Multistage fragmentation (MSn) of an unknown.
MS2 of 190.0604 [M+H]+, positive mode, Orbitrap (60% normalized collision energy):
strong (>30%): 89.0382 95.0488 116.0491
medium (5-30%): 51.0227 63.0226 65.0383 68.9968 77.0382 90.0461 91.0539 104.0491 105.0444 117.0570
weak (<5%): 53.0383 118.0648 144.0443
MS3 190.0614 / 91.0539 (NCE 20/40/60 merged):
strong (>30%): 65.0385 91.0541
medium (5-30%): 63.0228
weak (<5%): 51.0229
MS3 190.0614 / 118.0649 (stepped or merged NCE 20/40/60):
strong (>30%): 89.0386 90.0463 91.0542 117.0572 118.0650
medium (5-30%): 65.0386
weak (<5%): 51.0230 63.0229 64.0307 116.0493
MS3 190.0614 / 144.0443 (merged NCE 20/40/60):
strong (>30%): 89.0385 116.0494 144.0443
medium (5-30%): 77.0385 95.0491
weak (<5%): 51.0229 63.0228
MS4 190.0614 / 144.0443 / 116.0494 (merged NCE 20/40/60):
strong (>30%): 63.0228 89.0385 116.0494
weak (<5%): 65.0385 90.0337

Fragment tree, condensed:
C9H8N3O2+, minus H2N2O gives C9H6NO+, minus CO gives C8H6N+
Question: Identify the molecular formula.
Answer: C9H7N3O2
Question: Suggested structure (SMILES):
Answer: O=C(O)c1cn(-c2ccccc2)nn1
